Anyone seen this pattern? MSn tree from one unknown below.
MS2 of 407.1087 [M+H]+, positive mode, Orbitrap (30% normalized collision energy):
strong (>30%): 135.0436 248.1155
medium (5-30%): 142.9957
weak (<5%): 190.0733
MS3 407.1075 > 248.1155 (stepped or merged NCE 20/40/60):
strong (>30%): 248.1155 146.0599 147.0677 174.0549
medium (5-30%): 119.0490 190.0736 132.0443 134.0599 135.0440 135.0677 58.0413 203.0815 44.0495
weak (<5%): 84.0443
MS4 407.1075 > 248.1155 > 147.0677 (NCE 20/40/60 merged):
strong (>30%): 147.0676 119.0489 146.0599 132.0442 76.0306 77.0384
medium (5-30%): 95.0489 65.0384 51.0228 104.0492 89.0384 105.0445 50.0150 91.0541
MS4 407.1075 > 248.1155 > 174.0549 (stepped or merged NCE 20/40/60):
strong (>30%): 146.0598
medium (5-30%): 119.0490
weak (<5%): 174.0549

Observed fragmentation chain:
C19H20FN2O5S+ -(C6H4FO2S)-> C13H16N2O3+ -(C4H7NO2)-> C9H9NO+
C19H20FN2O5S+ -(C6H4FO2S)-> C13H16N2O3+ -(C3H8NO)-> C10H8NO2+
Provide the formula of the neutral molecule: C19H19FN2O5S
Please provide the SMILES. COCCNc1oc(-c2ccc(OC)cc2)nc1S(=O)(=O)c1ccc(F)cc1
